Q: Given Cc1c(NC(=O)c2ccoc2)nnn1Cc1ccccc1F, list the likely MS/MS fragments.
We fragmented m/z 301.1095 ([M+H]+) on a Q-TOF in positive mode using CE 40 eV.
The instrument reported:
109.0457/100.0;
95.0140/11.2;
83.0304/5.2
